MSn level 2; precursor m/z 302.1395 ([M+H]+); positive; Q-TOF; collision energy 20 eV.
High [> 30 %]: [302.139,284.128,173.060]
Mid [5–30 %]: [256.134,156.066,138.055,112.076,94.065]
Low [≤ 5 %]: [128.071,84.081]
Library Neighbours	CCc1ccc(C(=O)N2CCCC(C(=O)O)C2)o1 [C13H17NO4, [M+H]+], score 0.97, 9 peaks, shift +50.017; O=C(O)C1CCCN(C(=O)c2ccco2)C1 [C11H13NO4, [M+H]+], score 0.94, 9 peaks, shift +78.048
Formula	C17H19NO4
Precursor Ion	C17H20NO4+
Diagnostic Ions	84.081 = tetrahydropyridinium (piperidine type)
Groups	carboxylic acid, amide, benzene ring, piperidine, furan
Smiles	Cc1cc2cc(C(=O)N3CCCC(C(=O)O)C3)oc2cc1C
